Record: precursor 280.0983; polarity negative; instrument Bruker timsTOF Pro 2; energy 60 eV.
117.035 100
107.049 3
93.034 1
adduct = [M-H]-
formula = C17H15NO3
smiles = CN(Cc1cccc(O)c1)C(=O)c1cc2ccccc2o1
